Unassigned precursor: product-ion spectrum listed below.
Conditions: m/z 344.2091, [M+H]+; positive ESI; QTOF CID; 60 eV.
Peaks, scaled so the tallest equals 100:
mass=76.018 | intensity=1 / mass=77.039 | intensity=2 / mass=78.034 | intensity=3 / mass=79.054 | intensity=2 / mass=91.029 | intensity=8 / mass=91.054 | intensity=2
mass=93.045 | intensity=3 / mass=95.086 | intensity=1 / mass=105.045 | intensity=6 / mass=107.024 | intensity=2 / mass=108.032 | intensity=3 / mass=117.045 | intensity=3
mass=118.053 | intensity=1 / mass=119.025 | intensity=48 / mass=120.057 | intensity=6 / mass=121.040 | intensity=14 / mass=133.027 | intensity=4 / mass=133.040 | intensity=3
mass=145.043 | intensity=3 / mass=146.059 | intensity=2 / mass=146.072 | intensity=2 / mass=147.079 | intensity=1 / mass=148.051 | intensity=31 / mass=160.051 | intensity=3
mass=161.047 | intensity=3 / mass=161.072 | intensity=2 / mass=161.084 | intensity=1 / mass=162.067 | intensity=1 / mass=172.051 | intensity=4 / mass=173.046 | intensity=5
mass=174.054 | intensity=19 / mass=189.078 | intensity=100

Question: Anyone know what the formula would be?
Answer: C18H25N5O2
Question: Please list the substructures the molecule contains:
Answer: urea, pyridine, pyrrolidine, pyrazole
Question: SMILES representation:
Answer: C1COCCC1C1CCCN1C(=O)Nc1cnc2c(c1)c(C)nn2C
